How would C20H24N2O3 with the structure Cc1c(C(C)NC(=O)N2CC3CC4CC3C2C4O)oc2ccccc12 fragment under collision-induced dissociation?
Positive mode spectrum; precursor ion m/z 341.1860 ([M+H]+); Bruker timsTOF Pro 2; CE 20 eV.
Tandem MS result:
peak_mz  I  ion
209.129  100  C11H17N2O2+
183.113  6  C9H15N2O2+
166.087  72  C9H12NO2+
165.103  3  C9H13N2O+
159.081  39  C11H11O+
